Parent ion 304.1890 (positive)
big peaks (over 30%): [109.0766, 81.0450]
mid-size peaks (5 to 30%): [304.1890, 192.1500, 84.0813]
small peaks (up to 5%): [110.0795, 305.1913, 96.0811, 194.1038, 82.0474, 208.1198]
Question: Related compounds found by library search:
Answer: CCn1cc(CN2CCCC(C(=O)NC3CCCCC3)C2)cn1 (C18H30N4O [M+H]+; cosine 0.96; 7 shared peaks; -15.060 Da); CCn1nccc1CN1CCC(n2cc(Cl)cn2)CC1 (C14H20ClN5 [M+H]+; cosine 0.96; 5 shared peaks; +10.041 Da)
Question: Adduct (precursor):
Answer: [M+H]+
Question: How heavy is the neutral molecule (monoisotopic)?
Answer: 303.1808
Question: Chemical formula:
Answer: C14H21N7O
Question: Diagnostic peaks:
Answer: 84.0813 = tetrahydropyridinium (piperidine type)
Question: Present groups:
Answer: amide; tertiary amine; piperidine; pyrazole
Question: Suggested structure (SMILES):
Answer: CCn1nccc1CN1CCCC(n2cnc(C(N)=O)n2)C1
Question: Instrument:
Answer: Bruker timsTOF Pro 2
Question: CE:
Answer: stepped 20/40/60 eV
Question: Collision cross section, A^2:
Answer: 171.1
